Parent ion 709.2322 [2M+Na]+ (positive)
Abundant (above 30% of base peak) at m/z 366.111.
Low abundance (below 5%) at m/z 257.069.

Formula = C19H18FNO4
Instrument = Bruker timsTOF Pro 2
Collision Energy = 40 eV
Ccs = 241.8
